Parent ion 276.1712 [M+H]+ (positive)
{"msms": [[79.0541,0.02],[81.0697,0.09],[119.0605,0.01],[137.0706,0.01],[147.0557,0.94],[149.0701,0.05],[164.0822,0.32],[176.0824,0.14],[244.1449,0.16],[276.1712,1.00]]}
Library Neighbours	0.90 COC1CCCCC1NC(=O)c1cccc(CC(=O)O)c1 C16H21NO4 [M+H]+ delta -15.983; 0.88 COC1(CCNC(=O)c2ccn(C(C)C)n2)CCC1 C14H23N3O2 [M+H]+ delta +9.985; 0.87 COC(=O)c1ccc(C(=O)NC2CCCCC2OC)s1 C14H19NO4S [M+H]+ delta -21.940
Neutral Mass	275.1634
Formula	C15H21N3O2
Precursor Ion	C15H22N3O2+
Neutral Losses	CH4O (methanol) to 244.1449
Smiles	COCC1(CCNC(=O)c2cnc(C3CC3)nc2)CC1
Instrument	Bruker timsTOF Pro 2
Collision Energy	20 eV
Ccs	170.9
